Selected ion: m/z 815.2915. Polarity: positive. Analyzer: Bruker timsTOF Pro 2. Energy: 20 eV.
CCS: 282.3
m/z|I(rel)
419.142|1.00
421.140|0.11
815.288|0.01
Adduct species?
[2M+Na]+
Which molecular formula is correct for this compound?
C22H24N2O3S
